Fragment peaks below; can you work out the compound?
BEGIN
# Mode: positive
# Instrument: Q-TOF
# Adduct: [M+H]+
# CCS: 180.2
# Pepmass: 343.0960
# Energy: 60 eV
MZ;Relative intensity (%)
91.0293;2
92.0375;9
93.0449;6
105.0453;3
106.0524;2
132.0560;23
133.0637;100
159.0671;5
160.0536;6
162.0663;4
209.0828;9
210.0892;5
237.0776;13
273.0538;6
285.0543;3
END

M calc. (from [M+H]+): 343.0960 - 1.0073 = 342.0887 Da
Filtering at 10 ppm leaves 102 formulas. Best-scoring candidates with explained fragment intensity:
C12H12F2N6O4 -0.3 ppm, 100%
C14H18N2O6S +0.5 ppm, 100%
C17H15ClN4O2 +1.1 ppm, 100%
C16H15N4O3P +1.6 ppm, 100%
Fragments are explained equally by C17H15ClN4O2 and C12H12F2N6O4; identified formula C17H15ClN4O2 (+1.1 ppm, RDBE 12).
Going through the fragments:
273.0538 C13H10ClN4O+, loss of C4H6O
237.0776 C13H9N4O+, loss of C4H7ClO
162.0663 C8H8N3O+, loss of C9H8ClNO
159.0671 C8H7N4+, loss of C9H9ClO2
133.0637 C9H9O+, loss of C8H7ClN4O
132.0560 C7H6N3+, loss of C10H10ClNO2
Pieces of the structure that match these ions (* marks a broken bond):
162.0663 *C(=O)c1cnc2[nH]c(C)nc2c1
132.0560 *c1cnc2[nH]c(C)nc2c1
The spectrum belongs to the C17H15ClN4O2 compound Cc1nc2cc(C(=O)N3CC(C)Oc4ccc(Cl)cc43)cnc2[nH]1.
Why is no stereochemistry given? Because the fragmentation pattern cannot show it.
